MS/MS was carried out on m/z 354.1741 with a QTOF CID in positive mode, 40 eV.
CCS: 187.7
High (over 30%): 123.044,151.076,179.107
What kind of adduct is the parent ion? [M+H]+. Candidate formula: C18H27NO4S. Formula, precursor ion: C18H28NO4S+. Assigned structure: C12CCC(CN(Cc3ccc(OCC)c(OCC)c3)CC1)S2(=O)=O. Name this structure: 3-[(3,4-diethoxyphenyl)methyl]-9lambda6-thia-3-azabicyclo[4.2.1]nonane-9,9-dione.
